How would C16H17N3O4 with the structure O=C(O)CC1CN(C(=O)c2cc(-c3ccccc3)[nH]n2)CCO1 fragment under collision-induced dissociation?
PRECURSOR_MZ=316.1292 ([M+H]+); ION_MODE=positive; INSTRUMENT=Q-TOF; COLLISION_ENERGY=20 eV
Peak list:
#M/Z;intensity;annotation
110.0604;14.9;C6H8NO+
128.0714;10.1;C6H10NO2+
171.0560;98.5;C10H7N2O+
189.0660;9.4;
256.1087;83.1;C14H14N3O2+
298.1190;16.4;C16H16N3O3+
316.1297;100.0;C16H18N3O4+
CCS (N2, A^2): 171.1
